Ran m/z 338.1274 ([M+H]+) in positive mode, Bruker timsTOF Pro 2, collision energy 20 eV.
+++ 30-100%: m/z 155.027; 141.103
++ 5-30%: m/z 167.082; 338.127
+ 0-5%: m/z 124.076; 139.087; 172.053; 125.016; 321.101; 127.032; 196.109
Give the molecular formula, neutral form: C16H20ClN3O3. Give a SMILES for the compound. N1CC2C(CCCN2C(=O)NCc2cc(Cl)ccc2OC)C1=O.
